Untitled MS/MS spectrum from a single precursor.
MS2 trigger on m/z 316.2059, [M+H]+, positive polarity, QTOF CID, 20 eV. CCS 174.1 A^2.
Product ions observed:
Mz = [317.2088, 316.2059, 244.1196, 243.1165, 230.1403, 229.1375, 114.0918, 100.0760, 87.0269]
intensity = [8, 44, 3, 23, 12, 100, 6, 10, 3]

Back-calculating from [M+H]+, 316.2059 - 1.0073 yields a neutral mass of 315.1986 Da.
Formula: C15H29N3O2S, +1.8 ppm, RDBE 3 (one of 15 candidates at 10 ppm).
Reading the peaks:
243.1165 C11H19N2O2S+, loss of diethylamine (C4H11N)
229.1375 C11H21N2OS+, loss of morpholine (C4H9NO)
114.0918 C6H12NO+, loss of C9H18N2OS
100.0760 C5H10NO+, loss of C10H20N2OS; methylene-morpholinium
87.0269 C4H7S+, loss of C11H23N3O2
Substructure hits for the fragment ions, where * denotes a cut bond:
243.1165 *C(=O)N(CCN1CCOCC1)C1CCSC1
229.1375 *CCN(C(=O)N(CC)CC)C1CCSC1
114.0918 *CCN1CCOCC1
87.0269 *C1CCSC1
The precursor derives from 3,3-diethyl-1-[2-(morpholin-4-yl)ethyl]-1-(thiolan-3-yl)urea (C15H29N3O2S), SMILES CCN(CC)C(=O)N(CCN1CCOCC1)C1CCSC1.
